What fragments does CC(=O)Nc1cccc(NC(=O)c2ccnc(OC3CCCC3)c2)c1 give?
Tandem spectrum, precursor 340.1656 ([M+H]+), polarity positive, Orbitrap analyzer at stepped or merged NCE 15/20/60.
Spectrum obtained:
>30% at m/z 230.093, 272.103.
5-30% at m/z 110.060, 122.023, 185.071, 202.097, 212.082, 213.066.
